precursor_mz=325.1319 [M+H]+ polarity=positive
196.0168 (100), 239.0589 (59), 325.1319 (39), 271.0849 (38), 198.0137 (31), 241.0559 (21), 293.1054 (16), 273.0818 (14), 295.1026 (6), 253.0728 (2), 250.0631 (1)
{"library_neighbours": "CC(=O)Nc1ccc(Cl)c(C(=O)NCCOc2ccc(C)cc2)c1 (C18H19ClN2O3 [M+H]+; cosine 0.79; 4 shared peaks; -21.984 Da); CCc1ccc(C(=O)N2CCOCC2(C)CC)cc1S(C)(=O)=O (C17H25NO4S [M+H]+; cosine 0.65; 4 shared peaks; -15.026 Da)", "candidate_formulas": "C16H21ClN2O3 (+1.7 ppm), C14H23ClF2N2S (+2.4 ppm), C8H19F3N4O6 (-3.2 ppm), C11H18F6N2O2 (-8.1 ppm); 49 CHNOPSFCl formulas within 10 ppm", "formula": "C16H21ClN2O3", "fragments": "293.1054 C15H18ClN2O2+, 271.0849 C12H16ClN2O3+, 239.0589 C11H12ClN2O2+, 196.0168 C9H7ClNO2+", "smiles": "COCCN(CC1CC1)C(=O)c1cc(NC(C)=O)ccc1Cl", "instrument": "Bruker timsTOF Pro 2", "collision_energy": "20 eV", "ccs": "172.3"}
